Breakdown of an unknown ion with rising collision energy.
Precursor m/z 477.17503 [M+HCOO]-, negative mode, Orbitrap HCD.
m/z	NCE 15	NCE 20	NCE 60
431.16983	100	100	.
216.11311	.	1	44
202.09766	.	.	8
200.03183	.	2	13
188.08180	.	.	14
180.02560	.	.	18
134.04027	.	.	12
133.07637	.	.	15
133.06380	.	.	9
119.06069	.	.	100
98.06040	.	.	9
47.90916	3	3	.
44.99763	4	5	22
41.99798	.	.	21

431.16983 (C22H22F3N4O2-) dominates at low energy and 119.06069 (C7H7N2-) at high energy.
Fragments	431.16983 C22H22F3N4O2-, 216.11311 C12H14N3O-, 188.08180 C10H10N3O-, 134.04027 C8H5FN-, 133.07637 C8H9N2-, 119.06069 C7H7N2-, 41.99798 CNO-
Formula	C22H23F3N4O2
Smiles	Cc1cc(-c2nnc(C3CCC3)o2)c(C)n1CC(=O)NCc1ccccc1C(F)(F)F
